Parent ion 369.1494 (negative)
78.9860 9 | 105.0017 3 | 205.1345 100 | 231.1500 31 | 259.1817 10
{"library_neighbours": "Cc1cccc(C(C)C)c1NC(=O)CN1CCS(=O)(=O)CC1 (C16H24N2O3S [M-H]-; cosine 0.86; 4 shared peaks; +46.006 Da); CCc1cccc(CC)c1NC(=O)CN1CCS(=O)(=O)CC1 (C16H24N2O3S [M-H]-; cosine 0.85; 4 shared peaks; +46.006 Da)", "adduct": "[M+HCOO]-", "formula": "C16H24N2O3S", "fragments": "259.1817 C16H23N2O-, 231.1500 C14H19N2O-, 205.1345 C12H17N2O-", "smiles": "Cc1ccc(C(C)NC(=O)CN2CCS(=O)(=O)CC2)cc1C", "instrument": "Bruker timsTOF Pro 2", "collision_energy": "40 eV", "ccs": "186.3"}
